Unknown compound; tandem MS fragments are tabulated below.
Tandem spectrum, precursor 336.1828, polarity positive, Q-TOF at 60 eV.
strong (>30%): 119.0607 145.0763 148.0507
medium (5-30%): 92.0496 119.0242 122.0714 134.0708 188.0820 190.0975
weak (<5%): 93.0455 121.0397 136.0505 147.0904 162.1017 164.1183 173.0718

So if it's [M+H]+, the molecule itself is 336.1828 - 1.0073 = 335.1755 Da.
The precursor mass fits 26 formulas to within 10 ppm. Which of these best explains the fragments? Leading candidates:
C16H22FN5O2 -0.7 ppm, 95%
C17H26N3O2P -2.2 ppm, 95%
C19H21N5O +2.7 ppm, 94%
C18H26ClN3O -2.7 ppm, 94%
Fragment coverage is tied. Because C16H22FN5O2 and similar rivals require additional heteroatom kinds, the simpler C19H21N5O is chosen (+2.7 ppm; RDBE 12).
Interpreting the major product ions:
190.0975 C10H12N3O+, loss of C9H10N2
188.0820 C10H10N3O+, loss of C9H12N2
148.0507 C7H6N3O+, loss of C12H16N2
145.0763 C9H9N2+, loss of C10H13N3O
134.0708 C7H8N3+, loss of C12H14N2O
119.0607 C7H7N2+, loss of C12H15N3O
119.0242 C6H3N2O+, loss of C13H19N3
What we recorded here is 2-{8-methylimidazo[1,2-a]pyridin-2-yl}-N-[6-(pyrrolidin-1-yl)pyridin-3-yl]acetamide, with formula C19H21N5O and SMILES c1ccc(C)c2nc(CC(=O)Nc3ccc(N4CCCC4)nc3)cn12.
